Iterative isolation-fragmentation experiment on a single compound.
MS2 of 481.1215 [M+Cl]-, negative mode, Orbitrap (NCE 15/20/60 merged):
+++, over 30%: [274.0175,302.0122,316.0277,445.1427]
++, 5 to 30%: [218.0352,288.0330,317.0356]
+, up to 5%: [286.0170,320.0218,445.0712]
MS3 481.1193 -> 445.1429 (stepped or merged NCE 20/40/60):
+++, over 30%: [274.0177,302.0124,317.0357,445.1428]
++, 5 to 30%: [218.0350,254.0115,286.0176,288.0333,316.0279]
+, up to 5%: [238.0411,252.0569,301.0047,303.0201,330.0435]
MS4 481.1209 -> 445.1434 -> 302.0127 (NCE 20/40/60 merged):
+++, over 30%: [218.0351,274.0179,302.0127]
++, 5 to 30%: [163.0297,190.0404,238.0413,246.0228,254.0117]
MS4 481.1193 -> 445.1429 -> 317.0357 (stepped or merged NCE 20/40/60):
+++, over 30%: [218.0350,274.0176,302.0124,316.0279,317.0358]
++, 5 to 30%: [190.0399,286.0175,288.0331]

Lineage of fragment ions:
C22H24Cl2FN4O3- -(ClH)-> C22H23ClFN4O3-
1. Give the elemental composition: C22H24ClFN4O3
2. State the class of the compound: Diazanaphthalenes / Benzodiazines
3. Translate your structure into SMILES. COc1cc2ncnc(Nc3ccc(F)c(Cl)c3)c2cc1OCCCN1CCOCC1
4. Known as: Gefitinib
